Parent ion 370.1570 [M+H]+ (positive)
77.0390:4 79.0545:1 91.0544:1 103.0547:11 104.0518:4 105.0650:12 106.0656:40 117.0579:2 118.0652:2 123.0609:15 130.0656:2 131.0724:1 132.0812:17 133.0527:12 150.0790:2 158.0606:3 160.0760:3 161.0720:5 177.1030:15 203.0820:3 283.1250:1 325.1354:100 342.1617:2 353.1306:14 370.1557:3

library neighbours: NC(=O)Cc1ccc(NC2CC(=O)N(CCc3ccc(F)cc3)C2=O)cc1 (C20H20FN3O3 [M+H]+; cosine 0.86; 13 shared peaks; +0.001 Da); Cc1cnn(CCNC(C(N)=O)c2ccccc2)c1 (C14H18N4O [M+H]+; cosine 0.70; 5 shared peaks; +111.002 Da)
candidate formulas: C13H20FN9OS (+0.5 ppm), C18H25FNO4P (-2.2 ppm), C20H20FN3O3 (+2.3 ppm), C20H23ClF3N (+7.1 ppm); 76 CHNOPSFCl formulas within 10 ppm
formula: C20H20FN3O3
precursor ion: C20H21FN3O3+
fragments: 353.1306 C20H18FN2O3+, 325.1354 C19H18FN2O2+, 132.0812 C9H10N+, 123.0609 C8H8F+, 106.0656 C7H8N+
rdbe: 12
smiles: NC(=O)Cc1ccc(NC2CC(=O)N(CCc3ccccc3F)C2=O)cc1
instrument: Bruker timsTOF Pro 2
collision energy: stepped 20/40/60 eV
ccs: 185.8
